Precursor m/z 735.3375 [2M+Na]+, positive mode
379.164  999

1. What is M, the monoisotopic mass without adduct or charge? 356.1736
2. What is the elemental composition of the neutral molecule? C20H24N2O4
3. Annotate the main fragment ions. 379.164 C20H24N2NaO4+
4. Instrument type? Bruker timsTOF Pro 2
5. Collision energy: 20 eV
6. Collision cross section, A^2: 272.5
